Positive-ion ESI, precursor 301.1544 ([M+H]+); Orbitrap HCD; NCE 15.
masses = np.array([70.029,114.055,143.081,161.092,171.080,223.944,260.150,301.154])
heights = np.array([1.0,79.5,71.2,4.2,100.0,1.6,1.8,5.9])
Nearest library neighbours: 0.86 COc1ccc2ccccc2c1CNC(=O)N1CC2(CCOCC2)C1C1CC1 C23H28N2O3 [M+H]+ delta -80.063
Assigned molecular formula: C17H20N2O3
Formula, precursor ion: C17H21N2O3+
Exercise: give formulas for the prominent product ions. 171.080 C12H11O+; 143.081 C6H11N2O2+; 114.055 C5H8NO2+
Structure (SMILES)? COc1ccc2ccccc2c1CNC(=O)N1CCOCC1
